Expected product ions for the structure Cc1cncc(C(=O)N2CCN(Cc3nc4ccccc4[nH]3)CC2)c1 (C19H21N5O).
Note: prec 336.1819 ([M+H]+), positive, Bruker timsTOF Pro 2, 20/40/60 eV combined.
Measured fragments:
92.050 ... 60 C6H6N+ | 120.045 ... 85 C7H6NO+ | 131.061 ... 74 C8H7N2+ | 163.087 ... 18 C9H11N2O+ | 206.129 ... 62 C11H16N3O+ | 218.129 ... 63 C12H16N3O+ | 336.182 ... 100 C19H22N5O+
